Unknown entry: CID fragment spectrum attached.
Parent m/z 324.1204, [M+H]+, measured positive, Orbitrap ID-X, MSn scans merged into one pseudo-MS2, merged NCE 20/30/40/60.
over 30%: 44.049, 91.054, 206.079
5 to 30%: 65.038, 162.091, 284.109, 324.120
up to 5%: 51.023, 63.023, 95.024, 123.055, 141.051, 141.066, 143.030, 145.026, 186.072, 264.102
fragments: 206.079 C9H11F3NO+; 91.054 C7H7+; 44.049 C2H6N+
diagnostic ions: 91.054 = benzyl/tropylium
formula: C17H16F3NO2
groups: amide, benzene ring, trifluoromethyl
smiles: O=C(Cc1ccccc1)NCCOc1cccc(C(F)(F)F)c1
